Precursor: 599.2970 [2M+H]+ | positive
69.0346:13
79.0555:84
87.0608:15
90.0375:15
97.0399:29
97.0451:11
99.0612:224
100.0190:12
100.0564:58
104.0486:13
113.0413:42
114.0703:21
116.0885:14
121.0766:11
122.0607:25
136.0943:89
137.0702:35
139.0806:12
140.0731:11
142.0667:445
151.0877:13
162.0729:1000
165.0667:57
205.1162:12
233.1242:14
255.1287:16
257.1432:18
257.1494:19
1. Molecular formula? C14H19F2N3O2
2. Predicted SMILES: Cc1noc(C2CC2)c1NC(=O)N1CCCC(F)(F)CC1
3. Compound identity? N-(5-cyclopropyl-3-methyl-1,2-oxazol-4-yl)-4,4-difluoroazepane-1-carboxamide
4. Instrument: Bruker timsTOF Pro 2
5. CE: 60 eV
6. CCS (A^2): 239.1
